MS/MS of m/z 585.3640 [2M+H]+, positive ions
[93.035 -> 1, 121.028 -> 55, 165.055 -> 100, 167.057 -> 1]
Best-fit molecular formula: C16H24N2O3. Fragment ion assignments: 165.055 C9H9O3+; 121.028 C7H5O2+. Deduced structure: CC1CN(C(=O)c2ccc(OCCO)cc2)C(C)CN1C. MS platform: Bruker timsTOF Pro 2. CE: 60 eV. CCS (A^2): 252.0.
